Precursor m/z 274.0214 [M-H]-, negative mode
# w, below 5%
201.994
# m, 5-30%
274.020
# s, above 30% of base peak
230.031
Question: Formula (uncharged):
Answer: C10H13NO4S2
Question: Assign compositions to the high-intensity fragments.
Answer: 230.031 C9H12NO2S2-
Question: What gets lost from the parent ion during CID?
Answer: CO2 (carbon dioxide) to 230.031
Question: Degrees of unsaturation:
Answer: 5
Question: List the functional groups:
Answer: carboxylic acid; sulfonamide; piperidine; thiophene
Question: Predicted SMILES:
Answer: O=S(=O)(c1cccs1)N1CCCC(C(=O)O)C1
Question: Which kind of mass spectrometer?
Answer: Orbitrap ID-X
Question: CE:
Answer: NCE 20
